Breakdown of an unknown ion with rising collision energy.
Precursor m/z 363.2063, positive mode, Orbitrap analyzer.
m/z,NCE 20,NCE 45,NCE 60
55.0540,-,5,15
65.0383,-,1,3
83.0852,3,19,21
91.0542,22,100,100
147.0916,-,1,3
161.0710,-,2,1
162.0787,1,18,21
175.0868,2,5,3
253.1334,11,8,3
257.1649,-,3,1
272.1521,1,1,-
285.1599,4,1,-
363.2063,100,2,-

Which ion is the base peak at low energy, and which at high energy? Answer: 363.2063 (C23H27N2O2+) and 91.0542 (C7H7+), respectively.
What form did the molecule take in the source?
[M+H]+
Provide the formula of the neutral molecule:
C23H26N2O2
Predicted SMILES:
O=C(Nc1ccc2c(c1)CCC(=O)N2Cc1ccccc1)C1CCCCC1
